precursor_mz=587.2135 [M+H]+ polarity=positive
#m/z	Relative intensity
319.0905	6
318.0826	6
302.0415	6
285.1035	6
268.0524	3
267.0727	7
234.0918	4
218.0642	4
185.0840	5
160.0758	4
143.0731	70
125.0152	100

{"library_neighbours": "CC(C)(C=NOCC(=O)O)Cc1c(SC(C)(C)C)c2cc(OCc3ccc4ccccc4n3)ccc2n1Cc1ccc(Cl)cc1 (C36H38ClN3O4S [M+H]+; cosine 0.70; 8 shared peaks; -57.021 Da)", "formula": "C34H35ClN2O3S", "class": "Quinolines and derivatives", "smiles": "CC(C)(C)Sc1c(CC(C)(C)C(=O)O)n(Cc2ccc(Cl)cc2)c2ccc(OCc3ccc4ccccc4n3)cc12", "name": "Quiflapon", "instrument": "Orbitrap ID-X", "collision_energy": "NCE 60"}
